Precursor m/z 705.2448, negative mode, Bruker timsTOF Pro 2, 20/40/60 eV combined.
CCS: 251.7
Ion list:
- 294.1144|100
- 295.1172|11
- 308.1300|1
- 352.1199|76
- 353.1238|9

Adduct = [2M-H]-
Neutral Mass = 353.1263
Formula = C20H19NO5
Fragments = 352.1199 C20H18NO5-; 294.1144 C18H16NO3-
Groups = carboxylic acid; amide; benzene ring; pyrrolidine
Smiles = C(=O)(c1ccc(OCC(=O)O)cc1)N1CCC2(C1)OCc1ccccc12
